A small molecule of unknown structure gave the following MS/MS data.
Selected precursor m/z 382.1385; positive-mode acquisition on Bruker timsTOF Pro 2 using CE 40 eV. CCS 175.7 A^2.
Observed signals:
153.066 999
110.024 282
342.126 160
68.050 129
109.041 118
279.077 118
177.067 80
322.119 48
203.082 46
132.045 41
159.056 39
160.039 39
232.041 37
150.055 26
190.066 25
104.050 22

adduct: [M+H]+
formula: C18H18F3N3O3
smiles: O=C(NCCOc1ccc(C(F)(F)F)cc1)c1ncoc1C1C2CNC1C2
